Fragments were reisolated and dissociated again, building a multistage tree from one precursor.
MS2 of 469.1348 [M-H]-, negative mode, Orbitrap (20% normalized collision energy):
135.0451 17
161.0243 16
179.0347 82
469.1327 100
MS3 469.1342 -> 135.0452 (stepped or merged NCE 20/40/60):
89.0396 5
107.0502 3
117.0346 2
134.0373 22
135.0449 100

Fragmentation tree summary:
C21H25O12- -(C13H18O10)-> C8H7O2-
1. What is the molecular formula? C21H26O12
2. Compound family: Phenylpropanoids and polyketides > Cinnamic acids and derivatives > Hydroxycinnamic acids and derivatives
3. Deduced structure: O=C(C=Cc1ccc(O)c(O)c1)OC1C(O)C=CC(OC2OC(CO)C(O)C(O)C2O)C1O
